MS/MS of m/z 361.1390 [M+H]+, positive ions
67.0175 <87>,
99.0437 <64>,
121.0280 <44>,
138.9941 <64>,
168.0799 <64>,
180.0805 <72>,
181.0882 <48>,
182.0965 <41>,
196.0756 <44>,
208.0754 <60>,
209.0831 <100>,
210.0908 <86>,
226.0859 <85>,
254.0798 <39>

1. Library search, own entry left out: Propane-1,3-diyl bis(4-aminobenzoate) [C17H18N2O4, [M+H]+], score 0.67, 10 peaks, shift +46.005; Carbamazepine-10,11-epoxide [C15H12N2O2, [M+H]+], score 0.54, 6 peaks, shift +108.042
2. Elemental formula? C18H20N2O6
3. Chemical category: Hydropyridines
4. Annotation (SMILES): CCOC(=O)C1=C(C)NC(C)=C(C(=O)OC)C1c1cccc([N+](=O)[O-])c1
5. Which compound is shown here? nitrendipine
6. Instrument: Orbitrap ID-X
7. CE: 60% (normalized)
